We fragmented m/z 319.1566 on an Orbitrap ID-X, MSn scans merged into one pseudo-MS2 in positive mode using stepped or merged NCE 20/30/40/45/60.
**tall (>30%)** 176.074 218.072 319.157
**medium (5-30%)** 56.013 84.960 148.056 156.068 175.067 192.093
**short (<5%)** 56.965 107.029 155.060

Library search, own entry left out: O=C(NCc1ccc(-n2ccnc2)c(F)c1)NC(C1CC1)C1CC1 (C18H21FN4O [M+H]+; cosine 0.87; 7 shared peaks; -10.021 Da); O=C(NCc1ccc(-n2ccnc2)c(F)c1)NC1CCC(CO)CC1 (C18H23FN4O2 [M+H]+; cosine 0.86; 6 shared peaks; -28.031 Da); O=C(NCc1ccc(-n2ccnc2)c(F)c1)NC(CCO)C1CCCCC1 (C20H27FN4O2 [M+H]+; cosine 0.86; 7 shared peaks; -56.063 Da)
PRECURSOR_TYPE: [M+H]+
Exact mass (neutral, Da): 318.1492
What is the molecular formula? C16H19FN4O2
Structure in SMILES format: CC1(NC(=O)NCc2ccc(-n3ccnc3)c(F)c2)CCOC1
